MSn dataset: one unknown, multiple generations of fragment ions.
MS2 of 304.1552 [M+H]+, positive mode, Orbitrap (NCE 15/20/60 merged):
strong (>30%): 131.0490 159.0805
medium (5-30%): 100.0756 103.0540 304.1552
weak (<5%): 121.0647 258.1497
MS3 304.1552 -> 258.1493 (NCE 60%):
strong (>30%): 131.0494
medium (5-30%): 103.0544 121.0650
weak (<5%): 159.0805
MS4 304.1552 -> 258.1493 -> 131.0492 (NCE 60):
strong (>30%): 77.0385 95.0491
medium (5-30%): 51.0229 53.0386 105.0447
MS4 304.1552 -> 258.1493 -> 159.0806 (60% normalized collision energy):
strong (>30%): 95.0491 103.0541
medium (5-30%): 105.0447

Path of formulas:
C17H22NO4+ -(CH2O2)-> C16H20NO2+ -(C7H13NO)-> C9H7O+
C17H22NO4+ -(CH2O2)-> C16H20NO2+ -(C5H9NO)-> C11H11O+
1. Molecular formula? C17H21NO4
2. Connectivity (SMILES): C1(NC(=O)c2ccc(C3CCC3)cc2)(C(=O)O)CCOCC1
